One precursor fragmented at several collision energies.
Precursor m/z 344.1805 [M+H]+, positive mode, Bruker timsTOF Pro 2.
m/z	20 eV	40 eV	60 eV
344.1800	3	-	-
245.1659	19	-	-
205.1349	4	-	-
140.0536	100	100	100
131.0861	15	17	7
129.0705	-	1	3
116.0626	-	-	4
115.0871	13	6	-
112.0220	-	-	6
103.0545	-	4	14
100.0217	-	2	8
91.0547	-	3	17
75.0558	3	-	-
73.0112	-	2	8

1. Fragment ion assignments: 245.1659 C15H21N2O+; 140.0536 C7H10NS+; 131.0861 C10H11+; 115.0871 C5H11N2O+; 103.0545 C8H7+; 91.0547 C7H7+
2. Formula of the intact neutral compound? C19H25N3OS
3. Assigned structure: Cc1csc(C(C)(C)NCC(=O)NC2(c3ccccc3)CCC2)n1
